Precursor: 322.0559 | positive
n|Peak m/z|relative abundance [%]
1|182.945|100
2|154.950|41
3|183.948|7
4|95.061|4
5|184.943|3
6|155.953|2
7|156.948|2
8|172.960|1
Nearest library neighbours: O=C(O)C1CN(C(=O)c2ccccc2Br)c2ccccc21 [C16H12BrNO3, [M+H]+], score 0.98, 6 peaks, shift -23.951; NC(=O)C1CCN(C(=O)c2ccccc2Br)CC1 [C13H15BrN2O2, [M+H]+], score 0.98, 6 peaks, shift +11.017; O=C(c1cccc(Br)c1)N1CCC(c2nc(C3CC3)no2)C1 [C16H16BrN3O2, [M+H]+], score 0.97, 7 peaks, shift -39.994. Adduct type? [M+H]+. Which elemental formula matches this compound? C14H16BrN3O. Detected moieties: amide; benzene ring; pyrazole; aryl bromide. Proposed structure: Cn1cc(CCCNC(=O)c2cccc(Br)c2)cn1. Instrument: Bruker timsTOF Pro 2. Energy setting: 40 eV. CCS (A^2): 172.9.
